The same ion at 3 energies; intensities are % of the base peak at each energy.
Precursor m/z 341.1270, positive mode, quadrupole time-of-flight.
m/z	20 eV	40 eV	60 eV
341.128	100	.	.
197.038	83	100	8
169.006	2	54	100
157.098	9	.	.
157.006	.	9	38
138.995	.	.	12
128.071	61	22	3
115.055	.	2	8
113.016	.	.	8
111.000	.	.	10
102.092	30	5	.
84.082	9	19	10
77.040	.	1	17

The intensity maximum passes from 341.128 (C16H22ClN2O4+) at low energy to 169.006 (C8H6ClO2+) at high energy.
Q: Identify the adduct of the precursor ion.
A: [M+H]+
Q: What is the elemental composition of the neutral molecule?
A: C16H21ClN2O4
Q: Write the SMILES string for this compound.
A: O=C(NCc1cc(Cl)c2c(c1)OCCCO2)N1CCC(O)CC1
Q: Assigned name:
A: N-[(9-chloro-3,4-dihydro-2H-1,5-benzodioxepin-7-yl)methyl]-4-hydroxypiperidine-1-carboxamide
